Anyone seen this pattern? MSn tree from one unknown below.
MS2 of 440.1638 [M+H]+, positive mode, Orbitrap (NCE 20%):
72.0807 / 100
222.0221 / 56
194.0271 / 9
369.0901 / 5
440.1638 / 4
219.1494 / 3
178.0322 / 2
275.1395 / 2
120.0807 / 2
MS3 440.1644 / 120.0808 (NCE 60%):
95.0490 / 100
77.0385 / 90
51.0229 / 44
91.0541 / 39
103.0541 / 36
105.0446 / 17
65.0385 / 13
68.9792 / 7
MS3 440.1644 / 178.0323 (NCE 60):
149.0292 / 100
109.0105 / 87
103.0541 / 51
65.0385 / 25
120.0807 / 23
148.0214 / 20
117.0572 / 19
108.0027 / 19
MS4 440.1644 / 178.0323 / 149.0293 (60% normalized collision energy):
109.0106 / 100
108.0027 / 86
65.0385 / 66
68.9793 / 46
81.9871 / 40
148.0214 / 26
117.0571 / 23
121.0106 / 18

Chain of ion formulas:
C23H26N3O4S+, minus C15H16N2O4S gives C8H10N+
C23H26N3O4S+, minus C14H18N2O3 gives C9H8NOS+, minus CHO gives C8H7NS+
What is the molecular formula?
C23H25N3O4S
Molecular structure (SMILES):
O=C(NC(Cc1ccccc1)C(=O)N1CCCC1)C(O)C(O)c1nc2ccccc2s1
